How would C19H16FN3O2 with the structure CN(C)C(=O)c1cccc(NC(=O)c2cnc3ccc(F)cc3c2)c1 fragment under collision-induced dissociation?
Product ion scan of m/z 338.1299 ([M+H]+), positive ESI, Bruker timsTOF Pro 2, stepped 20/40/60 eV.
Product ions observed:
strong (>30%): 146.0403 [C9H5FN+] 174.0355 [C10H5FNO+] 293.0727 [C17H10FN2O2+] 338.1301 [C19H17FN3O2+]
medium (5-30%): 250.0664 [C16H9FNO+] 251.0744 265.0774 [C16H10FN2O+]
weak (<5%): 72.0447 [C3H6NO+] 119.0294 126.0341 [C9H4N+] 148.0535 220.0554 237.0822 [C15H10FN2+] 238.0670 245.0712 [C16H9N2O+] 247.0670 [C16H8FN2+]
Ion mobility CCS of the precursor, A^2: 175.8
